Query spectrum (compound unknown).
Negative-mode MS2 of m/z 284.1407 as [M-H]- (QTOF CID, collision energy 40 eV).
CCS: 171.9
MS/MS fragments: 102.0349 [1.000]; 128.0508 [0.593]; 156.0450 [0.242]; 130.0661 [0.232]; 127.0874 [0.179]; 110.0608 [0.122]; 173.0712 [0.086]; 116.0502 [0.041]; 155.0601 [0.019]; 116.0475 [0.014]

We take [M-H]-, so the intact neutral weighs 284.1407 + 1.0073 = 285.1480 Da.
Against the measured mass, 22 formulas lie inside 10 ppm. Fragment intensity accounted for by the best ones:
C16H19N3O2 +0.9 ppm, 99%
C9H19N9S -1.5 ppm, 77%
C9H16FN9O +6.3 ppm, 99%
Parsimony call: C16H19N3O2 (+0.9 ppm, RDBE 9) beats C9H16FN9O, which covers the fragments equally but needs more heteroatom kinds.
What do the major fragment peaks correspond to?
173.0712 C10H9N2O-, loss of C6H9NO
156.0450 C10H6NO-, loss of C6H12N2O
130.0661 C9H8N-, loss of C7H10N2O2
128.0508 C9H6N-, loss of C7H12N2O2
127.0874 C6H11N2O-, loss of C10H7NO
116.0502 C8H6N-, loss of C8H12N2O2
110.0608 C6H8NO-, loss of C10H10N2O
102.0349 C7H4N-, loss of C9H14N2O2
Fragment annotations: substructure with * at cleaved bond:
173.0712 *NC(=O)CCc1ccc(C#N)cc1
156.0450 *C(=O)CCc1ccc(C#N)cc1
130.0661 *CCc1ccc(C#N)cc1
128.0508 *CCc1ccc(C#N)cc1
Which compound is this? 3-(4-cyanophenyl)-N-(2-methyl-6-oxopiperidin-3-yl)propanamide, C16H19N3O2, SMILES CC1NC(=O)CCC1NC(=O)CCc1ccc(C#N)cc1.
